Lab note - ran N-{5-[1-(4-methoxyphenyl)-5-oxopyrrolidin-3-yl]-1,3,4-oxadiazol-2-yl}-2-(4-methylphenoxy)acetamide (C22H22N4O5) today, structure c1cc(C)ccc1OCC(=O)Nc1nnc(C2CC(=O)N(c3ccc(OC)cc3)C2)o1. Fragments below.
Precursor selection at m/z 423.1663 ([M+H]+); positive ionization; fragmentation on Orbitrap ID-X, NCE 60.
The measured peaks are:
91.0539 15; 93.0695 12; 95.0487 2; 98.0347 2; 108.0567 4; 109.0645 7; 119.0601 7; 121.0521 3; 121.0645 10; 134.0599 2; 136.0755 100; 190.0862 9; 216.0894 5
